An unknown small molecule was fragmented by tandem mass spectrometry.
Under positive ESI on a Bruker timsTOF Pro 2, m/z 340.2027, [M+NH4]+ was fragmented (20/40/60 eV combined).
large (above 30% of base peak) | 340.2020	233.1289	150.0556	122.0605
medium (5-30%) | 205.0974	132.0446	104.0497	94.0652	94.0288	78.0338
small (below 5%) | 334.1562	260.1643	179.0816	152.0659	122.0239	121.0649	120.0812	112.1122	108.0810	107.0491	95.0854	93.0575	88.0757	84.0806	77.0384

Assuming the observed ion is [M+NH4]+, M is 340.2027 - 18.0338 = 322.1689 Da.
Formula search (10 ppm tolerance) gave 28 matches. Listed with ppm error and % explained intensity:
C17H23FN2O3 -1.2 ppm, 99%
C20H22N2O2 +2.3 ppm, 99%
C12H27ClN6S -5.5 ppm, 81%
C17H26N2O2S -8.1 ppm, 100%
Rather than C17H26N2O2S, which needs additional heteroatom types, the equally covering C20H22N2O2 is selected (+2.3 ppm, RDBE 11).
Main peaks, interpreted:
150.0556 C8H8NO2+, loss of C12H18N2
132.0446 C8H6NO+, loss of C12H20N2O
122.0605 C7H8NO+, loss of C13H18N2O
104.0497 C7H6N+, loss of C13H20N2O2
94.0652 C6H8N+, loss of C14H18N2O2
94.0288 C5H4NO+, loss of C15H22N2O
78.0338 C5H4N+, loss of C15H22N2O2
Solution: 1-[2-(naphthalen-1-yl)cyclopropanecarbonyl]piperidine-3-carboxamide (C20H22N2O2), SMILES NC(=O)C1CCCN(C(=O)C2CC2c2cccc3ccccc23)C1.
